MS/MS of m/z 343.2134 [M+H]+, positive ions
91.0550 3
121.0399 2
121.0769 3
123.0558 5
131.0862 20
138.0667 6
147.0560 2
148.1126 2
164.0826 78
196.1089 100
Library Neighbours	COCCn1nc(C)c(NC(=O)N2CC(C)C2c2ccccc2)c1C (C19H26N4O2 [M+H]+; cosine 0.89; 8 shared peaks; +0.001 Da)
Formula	C19H26N4O2
Smiles	CCC1c2ccccc2CN1C(=O)Nc1c(C)nn(CCOC)c1C
Instrument	Bruker timsTOF Pro 2
Collision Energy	40 eV
Ccs	190.6
